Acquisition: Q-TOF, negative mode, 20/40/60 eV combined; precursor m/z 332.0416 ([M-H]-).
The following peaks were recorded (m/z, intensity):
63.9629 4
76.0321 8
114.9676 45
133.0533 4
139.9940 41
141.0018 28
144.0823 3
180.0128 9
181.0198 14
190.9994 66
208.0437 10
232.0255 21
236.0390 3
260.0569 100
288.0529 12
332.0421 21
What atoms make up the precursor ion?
C13H12F2NO5S-
What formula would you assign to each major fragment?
288.0529 C12H12F2NO3S-, 208.0437 C10H10NO2S-, 141.0018 C6H5O2S-, 139.9940 C6H4O2S-, 114.9676 CHF2O2S-
State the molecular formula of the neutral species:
C13H13F2NO5S
Best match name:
(2S)-1-(4-difluoromethanesulfonylbenzoyl)pyrrolidine-2-carboxylic acid
Proposed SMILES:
O=C(O)C1CCCN1C(=O)c1ccc(S(=O)(=O)C(F)F)cc1
